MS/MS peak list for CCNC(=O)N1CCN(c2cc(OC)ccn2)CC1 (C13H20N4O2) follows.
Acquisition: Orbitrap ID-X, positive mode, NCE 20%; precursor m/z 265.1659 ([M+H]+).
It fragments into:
151.087:12[C8H11N2O+] 194.129:100[C10H16N3O+] 220.108:5[C11H14N3O2+] 265.166:5[C13H21N4O2+]
